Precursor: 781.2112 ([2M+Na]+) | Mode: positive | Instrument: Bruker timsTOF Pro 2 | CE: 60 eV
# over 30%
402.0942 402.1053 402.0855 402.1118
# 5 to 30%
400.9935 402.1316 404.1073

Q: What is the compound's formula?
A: C19H17N5O2S
